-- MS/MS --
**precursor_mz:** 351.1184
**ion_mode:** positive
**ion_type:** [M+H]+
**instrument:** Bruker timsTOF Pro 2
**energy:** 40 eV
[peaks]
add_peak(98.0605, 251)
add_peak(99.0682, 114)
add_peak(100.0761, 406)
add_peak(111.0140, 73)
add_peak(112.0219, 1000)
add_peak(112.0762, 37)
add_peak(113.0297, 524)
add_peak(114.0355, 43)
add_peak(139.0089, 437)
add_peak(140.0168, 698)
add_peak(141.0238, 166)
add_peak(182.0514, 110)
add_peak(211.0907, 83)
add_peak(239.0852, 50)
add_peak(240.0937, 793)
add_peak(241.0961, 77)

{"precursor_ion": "C17H20FN2O3S+", "fragments": "140.0168 C6H6NOS+, 139.0089 C6H5NOS+, 113.0297 C5H7NS+, 112.0219 C5H6NS+, 100.0761 C5H10NO+", "formula": "C17H19FN2O3S", "rdbe": "9", "smiles": "Cc1nc(COc2ccc(F)cc2)sc1C(=O)N1CCOC(C)C1", "name": "4-{2-[(4-fluorophenoxy)methyl]-4-methyl-1,3-thiazole-5-carbonyl}-2-methylmorpholine"}
